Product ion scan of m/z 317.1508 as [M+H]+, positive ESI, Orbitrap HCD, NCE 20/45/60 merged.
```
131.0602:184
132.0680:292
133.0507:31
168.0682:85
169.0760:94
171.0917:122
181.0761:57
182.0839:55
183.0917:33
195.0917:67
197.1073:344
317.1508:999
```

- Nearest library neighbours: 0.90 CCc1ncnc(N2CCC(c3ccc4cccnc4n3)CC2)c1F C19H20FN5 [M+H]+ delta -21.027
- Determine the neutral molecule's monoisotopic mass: 316.1436
- Which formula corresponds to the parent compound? C18H16N6
- Double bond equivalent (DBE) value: 14
- Which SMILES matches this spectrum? N#Cc1ccnc(N2CCC(c3ccc4cccnc4n3)CC2)n1
- What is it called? 2-[4-(1,8-naphthyridin-2-yl)piperidin-1-yl]pyrimidine-4-carbonitrile
